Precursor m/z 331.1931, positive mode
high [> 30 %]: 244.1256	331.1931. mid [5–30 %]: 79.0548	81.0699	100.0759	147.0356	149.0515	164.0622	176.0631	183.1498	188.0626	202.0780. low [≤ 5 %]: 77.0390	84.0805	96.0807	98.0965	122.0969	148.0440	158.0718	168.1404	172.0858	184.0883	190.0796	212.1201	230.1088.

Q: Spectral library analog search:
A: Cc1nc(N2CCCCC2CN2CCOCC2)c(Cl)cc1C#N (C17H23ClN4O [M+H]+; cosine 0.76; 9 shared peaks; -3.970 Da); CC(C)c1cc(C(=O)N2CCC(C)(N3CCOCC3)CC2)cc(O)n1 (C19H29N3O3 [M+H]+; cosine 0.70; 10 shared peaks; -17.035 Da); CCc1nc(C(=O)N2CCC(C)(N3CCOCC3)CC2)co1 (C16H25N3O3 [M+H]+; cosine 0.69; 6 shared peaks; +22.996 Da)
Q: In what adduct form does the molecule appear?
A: [M+H]+
Q: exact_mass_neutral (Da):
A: 330.1856
Q: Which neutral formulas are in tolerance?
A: C18H23FN4O (+0.7 ppm), C10H27FN6O3S (+2.7 ppm), C13H29F2N2O3P (-7.8 ppm); 31 CHNOPSFCl formulas within 10 ppm
Q: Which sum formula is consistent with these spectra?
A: C18H23FN4O
Q: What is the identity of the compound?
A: 5-fluoro-4-{2-[(morpholin-4-yl)methyl]piperidin-1-yl}quinazoline
Q: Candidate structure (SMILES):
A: Fc1cccc2ncnc(N3CCCCC3CN3CCOCC3)c12
Q: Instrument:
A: Bruker timsTOF Pro 2
Q: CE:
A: 20/40/60 eV combined
Q: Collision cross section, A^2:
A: 171.0
